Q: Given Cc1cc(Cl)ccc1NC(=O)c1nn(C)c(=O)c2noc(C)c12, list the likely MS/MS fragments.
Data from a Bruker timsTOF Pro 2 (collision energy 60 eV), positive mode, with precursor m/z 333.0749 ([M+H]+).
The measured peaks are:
INTENSE (above 30% of base peak): 77.0389 [C6H5+] 140.0266 [C7H7ClN+] | MODERATE (5-30%): 67.0294 89.0390 [C7H5+] 98.9998 104.0499 [C7H6N+] 105.0569 [C7H7N+] 106.0646 [C7H8N+] 113.0153 [C6H6Cl+] 125.0156 [C7H6Cl+]
